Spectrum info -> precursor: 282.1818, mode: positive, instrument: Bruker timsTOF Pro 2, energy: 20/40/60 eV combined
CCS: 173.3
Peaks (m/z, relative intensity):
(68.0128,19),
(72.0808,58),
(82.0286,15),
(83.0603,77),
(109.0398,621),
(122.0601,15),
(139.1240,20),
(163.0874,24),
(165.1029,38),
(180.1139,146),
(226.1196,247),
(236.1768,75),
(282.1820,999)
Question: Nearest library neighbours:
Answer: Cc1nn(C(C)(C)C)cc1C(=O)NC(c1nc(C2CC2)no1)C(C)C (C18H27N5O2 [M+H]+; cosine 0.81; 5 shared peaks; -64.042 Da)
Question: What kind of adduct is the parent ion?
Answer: [M+H]+
Question: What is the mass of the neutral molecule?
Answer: 281.1739
Question: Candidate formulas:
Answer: C14H23N3O3 (+2.1 ppm), C12H25F2N3S (+2.8 ppm), C8H24N7O2P (+5.7 ppm); 11 CHNOPSFCl formulas within 10 ppm
Question: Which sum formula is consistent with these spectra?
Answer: C14H23N3O3
Question: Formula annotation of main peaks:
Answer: 236.1768 C13H22N3O+, 226.1196 C10H16N3O3+, 180.1139 C9H14N3O+, 109.0398 C5H5N2O+, 83.0603 C4H7N2+
Question: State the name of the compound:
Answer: (2R)-3-methyl-2-{[5-methyl-1-(2-methylpropyl)-1H-pyrazol-4-yl]formamido}butanoic acid
Question: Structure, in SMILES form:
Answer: CC(C)C(NC(=O)c1cnn(CC(C)C)c1C)C(=O)O
